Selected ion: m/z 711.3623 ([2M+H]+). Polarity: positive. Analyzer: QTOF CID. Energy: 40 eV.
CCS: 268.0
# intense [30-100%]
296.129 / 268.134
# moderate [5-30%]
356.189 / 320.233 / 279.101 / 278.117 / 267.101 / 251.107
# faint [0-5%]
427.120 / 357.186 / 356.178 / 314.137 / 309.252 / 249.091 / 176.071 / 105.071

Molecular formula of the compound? C21H25NO4
Label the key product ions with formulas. 296.129 C18H18NO3+, 278.117 C18H16NO2+, 268.134 C17H18NO2+
In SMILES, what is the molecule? CC(C)OCc1cccc(CNC(=O)Cc2ccc3c(c2)OCCO3)c1
